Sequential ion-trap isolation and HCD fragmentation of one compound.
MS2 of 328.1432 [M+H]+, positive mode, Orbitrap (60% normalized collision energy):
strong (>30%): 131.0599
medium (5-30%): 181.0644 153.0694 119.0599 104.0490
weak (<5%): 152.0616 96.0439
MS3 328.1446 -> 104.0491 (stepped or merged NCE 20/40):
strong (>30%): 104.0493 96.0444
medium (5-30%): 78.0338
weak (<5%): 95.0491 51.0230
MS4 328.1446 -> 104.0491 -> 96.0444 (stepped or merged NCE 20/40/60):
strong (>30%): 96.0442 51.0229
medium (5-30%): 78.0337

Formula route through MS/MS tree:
C21H18N3O+ -(C14H12N2O)-> C7H6N+
Write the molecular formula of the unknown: C21H17N3O
Elucidated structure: O=C(NCc1cnn2ccccc12)c1ccc(-c2ccccc2)cc1
